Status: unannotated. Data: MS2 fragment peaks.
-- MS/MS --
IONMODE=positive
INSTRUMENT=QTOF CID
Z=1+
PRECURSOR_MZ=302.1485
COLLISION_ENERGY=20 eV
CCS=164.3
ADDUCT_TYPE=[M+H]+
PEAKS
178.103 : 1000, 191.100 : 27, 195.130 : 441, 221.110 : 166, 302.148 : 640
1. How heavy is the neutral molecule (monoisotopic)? 301.1402
2. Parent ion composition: C14H19F3N3O+
3. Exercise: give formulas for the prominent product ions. 221.110 C12H14FN2O+; 195.130 C8H17F2N2O+; 178.103 C8H14F2NO+
4. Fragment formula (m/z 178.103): C8H14F2NO+
5. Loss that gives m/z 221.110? C2H5F2N
6. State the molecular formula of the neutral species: C14H18F3N3O
7. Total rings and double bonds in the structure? 6
8. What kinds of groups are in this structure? aniline nitrogen, urea, benzene ring, piperidine, aryl fluoride
9. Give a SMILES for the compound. O=C(NCC(F)F)NC1CCCN(c2ccccc2F)C1
